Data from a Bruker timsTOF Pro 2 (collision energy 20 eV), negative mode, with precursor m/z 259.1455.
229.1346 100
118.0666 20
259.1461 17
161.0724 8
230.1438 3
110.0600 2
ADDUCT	[M-H]-
NEUTRAL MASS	260.1525
FORMULA	C15H20N2O2
FRAGMENTS	229.1346 C14H17N2O-, 161.0724 C9H9N2O-, 118.0666 C8H8N-
GROUPS	amide; pyridine
SMILES	CCC1(CNC(=O)c2ccnc(C3CC3)c2)COC1
